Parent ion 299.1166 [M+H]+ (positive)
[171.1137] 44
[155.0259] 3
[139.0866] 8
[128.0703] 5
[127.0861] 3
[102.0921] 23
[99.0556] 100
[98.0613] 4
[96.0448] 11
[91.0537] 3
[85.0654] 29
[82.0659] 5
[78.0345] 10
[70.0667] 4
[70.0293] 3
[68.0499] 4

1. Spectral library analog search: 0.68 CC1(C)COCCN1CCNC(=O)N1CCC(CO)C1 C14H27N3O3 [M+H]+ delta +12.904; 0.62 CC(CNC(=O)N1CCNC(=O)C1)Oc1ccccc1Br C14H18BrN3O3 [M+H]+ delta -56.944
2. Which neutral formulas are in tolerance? C11H20ClFN2O4 (-0.8 ppm), C12H24ClO4P (-2.5 ppm), C14H19ClN2O3 (+3.0 ppm), C12H16ClFN6 (-5.3 ppm), C7H16ClFN8O2 (+8.2 ppm); 39 CHNOPSFCl formulas within 10 ppm
3. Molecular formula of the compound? C14H19ClN2O3
4. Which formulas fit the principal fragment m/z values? 171.1137 C8H15N2O2+, 102.0921 C5H12NO+, 99.0556 C4H7N2O+, 96.0448 C5H6NO+, 85.0654 C5H9O+
5. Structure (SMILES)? COCC1CN(C(=O)NCCOc2cccc(Cl)c2)C1
6. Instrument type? Bruker timsTOF Pro 2
7. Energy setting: 40 eV
8. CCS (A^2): 172.7
